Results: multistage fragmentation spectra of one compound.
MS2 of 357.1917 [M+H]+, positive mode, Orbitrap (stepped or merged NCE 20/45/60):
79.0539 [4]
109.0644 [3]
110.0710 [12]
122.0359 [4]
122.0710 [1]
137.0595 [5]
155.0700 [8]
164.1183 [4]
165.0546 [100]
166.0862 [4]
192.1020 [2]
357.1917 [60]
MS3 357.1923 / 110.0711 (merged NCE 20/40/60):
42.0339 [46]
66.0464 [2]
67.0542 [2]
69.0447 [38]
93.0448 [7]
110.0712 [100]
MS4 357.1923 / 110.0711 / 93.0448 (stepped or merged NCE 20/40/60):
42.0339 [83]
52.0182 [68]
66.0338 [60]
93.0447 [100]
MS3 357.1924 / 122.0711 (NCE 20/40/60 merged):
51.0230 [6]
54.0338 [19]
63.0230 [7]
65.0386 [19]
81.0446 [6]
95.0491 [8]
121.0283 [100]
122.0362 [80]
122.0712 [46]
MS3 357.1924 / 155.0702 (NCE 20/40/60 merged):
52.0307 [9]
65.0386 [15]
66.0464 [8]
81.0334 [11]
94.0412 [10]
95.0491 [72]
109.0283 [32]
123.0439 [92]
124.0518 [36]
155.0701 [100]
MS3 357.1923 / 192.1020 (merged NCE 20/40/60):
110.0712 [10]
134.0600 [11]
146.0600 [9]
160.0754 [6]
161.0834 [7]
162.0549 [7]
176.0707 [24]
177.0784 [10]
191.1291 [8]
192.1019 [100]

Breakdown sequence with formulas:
C19H25N4O3+, minus C14H17NO3 gives C5H8N3+, minus H3N gives C5H5N2+
C19H25N4O3+, minus C13H17NO3 gives C6H8N3+
C19H25N4O3+, minus C8H11N3O gives C11H14NO2+
Question: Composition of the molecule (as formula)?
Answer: C19H24N4O3
Question: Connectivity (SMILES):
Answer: COc1ccc(C(=O)N2CCC(Nc3ccnc(C)n3)CC2)cc1OC
